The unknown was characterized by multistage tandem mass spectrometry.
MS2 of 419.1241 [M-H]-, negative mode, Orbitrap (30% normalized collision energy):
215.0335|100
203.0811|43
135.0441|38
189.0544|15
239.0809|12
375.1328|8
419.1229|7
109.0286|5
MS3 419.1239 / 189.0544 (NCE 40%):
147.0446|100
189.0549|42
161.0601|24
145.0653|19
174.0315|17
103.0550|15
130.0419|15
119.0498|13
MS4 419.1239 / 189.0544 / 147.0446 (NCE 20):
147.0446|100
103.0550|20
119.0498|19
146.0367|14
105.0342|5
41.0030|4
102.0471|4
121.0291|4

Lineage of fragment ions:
C23H19N2O6-, minus C12H10N2O3 gives C11H9O3-, minus C2H2O gives C9H7O2-
1. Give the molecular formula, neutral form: C23H20N2O6
2. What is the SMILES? Cc1c(CC(=O)NC(Cc2c[nH]c3ccccc23)C(=O)O)c(=O)oc2cc(O)ccc12
3. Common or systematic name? EiM07-20340
